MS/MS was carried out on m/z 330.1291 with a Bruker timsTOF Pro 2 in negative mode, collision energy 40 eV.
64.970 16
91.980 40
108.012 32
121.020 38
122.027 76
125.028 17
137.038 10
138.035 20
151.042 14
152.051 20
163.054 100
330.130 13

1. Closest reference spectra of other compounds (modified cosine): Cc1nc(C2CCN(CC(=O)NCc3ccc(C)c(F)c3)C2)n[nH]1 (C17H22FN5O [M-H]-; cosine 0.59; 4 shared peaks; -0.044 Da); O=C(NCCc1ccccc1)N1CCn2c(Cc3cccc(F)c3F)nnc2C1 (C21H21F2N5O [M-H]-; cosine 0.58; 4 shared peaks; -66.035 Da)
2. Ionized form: [M-H]-
3. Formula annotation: C14H22FN3O3S
4. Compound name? 4-(4-fluoro-2-methoxyphenyl)-N-propylpiperazine-1-sulfonamide
5. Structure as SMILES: CCCNS(=O)(=O)N1CCN(c2ccc(F)cc2OC)CC1
